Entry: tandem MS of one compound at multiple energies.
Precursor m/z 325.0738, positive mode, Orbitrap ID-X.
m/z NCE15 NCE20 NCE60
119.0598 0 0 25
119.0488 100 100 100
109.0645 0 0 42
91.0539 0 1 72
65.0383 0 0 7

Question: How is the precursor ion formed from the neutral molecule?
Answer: [M+H]+
Question: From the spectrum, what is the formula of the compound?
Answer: C18H13ClN2O2
Question: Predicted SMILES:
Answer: Cc1ccc(C(=O)Oc2cc(Cl)nnc2-c2ccccc2)cc1
